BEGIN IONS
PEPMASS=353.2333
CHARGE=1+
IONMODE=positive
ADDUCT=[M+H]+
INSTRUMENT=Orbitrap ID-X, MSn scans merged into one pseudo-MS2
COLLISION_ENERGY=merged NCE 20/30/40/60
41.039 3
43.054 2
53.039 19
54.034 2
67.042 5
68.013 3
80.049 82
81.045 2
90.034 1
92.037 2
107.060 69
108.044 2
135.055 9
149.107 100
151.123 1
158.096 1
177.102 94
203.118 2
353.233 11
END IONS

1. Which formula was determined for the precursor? C21H29N4O+
2. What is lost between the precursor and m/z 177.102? C11H16N2
3. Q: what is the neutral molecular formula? C21H28N4O
4. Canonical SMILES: C1(c2c(C(=O)NCC3CCN(c4ccccc4)C3)cnn2CCC)CC1
5. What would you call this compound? 5-cyclopropyl-N-[(1-phenylpyrrolidin-3-yl)methyl]-1-propyl-1H-pyrazole-4-carboxamide
